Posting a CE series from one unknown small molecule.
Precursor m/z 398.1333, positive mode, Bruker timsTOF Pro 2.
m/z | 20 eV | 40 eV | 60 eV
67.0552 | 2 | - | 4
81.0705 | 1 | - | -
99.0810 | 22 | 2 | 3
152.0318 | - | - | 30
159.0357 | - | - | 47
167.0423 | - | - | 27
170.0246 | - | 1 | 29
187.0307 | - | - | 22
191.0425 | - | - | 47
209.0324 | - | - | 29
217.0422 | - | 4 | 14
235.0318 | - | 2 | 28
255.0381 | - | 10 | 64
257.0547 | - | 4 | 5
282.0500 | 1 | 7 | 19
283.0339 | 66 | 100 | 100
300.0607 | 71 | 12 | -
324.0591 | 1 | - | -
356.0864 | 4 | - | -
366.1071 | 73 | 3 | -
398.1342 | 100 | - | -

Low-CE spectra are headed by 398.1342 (C18H19F3N3O4+); high-CE spectra are headed by 283.0339 (C12H6F3N2O3+).
Selected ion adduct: [M+H]+
Base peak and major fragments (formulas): 366.1071 C17H15F3N3O3+, 300.0607 C12H9F3N3O3+, 283.0339 C12H6F3N2O3+, 255.0381 C11H6F3N2O2+, 235.0318 C11H5F2N2O2+, 209.0324 C10H4F3N2+, 99.0810 C6H11O+
Molecular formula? C18H18F3N3O4
SMILES: COCC(NC(=O)c1ccc(-n2ncc(C(=O)O)c2C(F)(F)F)cc1)C1CC1
